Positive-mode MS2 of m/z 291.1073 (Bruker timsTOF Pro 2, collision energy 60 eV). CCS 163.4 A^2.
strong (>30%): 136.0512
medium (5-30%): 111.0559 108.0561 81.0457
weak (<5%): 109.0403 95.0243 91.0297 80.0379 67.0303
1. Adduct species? [M+H]+
2. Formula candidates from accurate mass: C12H17F2N2O2P (+1.6 ppm), C11H13F3N4O2 (+3.3 ppm), C13H14N4O4 (-5.1 ppm), C8H17F3N4O2S (-8.3 ppm), C7H20Cl2N6O2 (-8.5 ppm); 35 CHNOPSFCl formulas within 10 ppm
3. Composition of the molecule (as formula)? C11H13F3N4O2
4. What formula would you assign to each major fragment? 108.0561 C5H6N3+
5. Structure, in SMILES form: COC1(C(F)(F)F)CN(C(=O)Nc2ccnnc2C)C1
